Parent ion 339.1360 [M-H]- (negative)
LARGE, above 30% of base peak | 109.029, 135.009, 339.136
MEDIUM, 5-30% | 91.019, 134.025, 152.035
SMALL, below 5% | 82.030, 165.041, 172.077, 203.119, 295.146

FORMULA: C19H20N2O4
PRECURSOR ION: C19H19N2O4-
SMILES: Oc1ccc(C(=O)NCC2CC(=O)N(Cc3ccccc3)C2)c(O)c1
INSTRUMENT: Bruker timsTOF Pro 2
COLLISION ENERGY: 40 eV
CCS: 184.4
